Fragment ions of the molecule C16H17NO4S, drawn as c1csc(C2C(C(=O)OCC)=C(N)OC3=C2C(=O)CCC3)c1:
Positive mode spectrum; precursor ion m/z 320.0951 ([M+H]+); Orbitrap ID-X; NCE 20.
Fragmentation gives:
> 113.0593, 37
> 114.0546, 55
> 164.0701, 29
> 190.0495, 70
> 207.0470, 1000
> 208.0600, 45
> 236.0914, 282
> 274.0529, 158
> 303.0680, 20
> 320.0943, 382
